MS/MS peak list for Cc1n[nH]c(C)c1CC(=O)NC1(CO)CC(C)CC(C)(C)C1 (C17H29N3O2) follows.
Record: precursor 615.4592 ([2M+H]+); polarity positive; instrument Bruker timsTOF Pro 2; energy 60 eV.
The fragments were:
minor (below 5%): 81.071 [C6H9+] 155.081 | intermediate (5-30%): 137.072 [C7H9N2O+] 137.133 [C10H17+] | dominant (above 30% of base peak): 109.076 [C6H9N2+] 154.098 [C7H12N3O+] 308.233 [C17H30N3O2+]
